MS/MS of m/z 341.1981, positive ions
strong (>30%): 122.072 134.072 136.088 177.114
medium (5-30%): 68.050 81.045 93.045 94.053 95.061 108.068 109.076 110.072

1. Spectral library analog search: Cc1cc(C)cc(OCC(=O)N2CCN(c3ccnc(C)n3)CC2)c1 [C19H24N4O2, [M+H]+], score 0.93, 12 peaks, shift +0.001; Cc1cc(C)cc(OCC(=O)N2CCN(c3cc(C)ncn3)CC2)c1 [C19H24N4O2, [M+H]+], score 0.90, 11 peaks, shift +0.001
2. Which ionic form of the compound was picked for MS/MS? [M+H]+
3. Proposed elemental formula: C19H24N4O2
4. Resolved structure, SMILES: Cc1nccc(N2CCN(C(=O)COc3c(C)cccc3C)CC2)n1
5. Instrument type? Bruker timsTOF Pro 2
6. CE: 60 eV
7. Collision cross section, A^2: 181.0
